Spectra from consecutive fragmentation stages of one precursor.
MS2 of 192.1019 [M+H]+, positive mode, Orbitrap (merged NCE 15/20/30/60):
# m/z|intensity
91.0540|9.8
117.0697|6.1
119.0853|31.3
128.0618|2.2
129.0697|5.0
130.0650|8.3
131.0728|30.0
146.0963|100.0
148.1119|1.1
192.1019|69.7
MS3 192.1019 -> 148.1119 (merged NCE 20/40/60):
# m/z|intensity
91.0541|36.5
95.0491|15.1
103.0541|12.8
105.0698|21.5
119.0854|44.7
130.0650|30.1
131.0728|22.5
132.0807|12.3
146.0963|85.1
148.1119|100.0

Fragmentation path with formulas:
C11H14NO2+ -(CO2)-> C10H14N+
1. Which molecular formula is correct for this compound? C11H13NO2
2. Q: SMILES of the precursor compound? c12c(C)cccc1C(C(=O)O)NCC2
